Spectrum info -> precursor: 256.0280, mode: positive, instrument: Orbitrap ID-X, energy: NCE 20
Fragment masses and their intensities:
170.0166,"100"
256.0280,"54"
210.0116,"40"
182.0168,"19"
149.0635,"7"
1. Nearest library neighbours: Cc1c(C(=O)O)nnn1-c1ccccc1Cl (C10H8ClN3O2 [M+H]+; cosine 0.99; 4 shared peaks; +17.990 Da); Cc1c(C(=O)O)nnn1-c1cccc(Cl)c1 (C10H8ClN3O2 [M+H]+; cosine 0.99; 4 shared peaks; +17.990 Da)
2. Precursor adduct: [M+H]+
3. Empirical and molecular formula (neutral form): C10H7ClFN3O2
4. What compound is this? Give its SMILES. Cc1c(C(=O)O)nnn1-c1ccc(Cl)cc1F
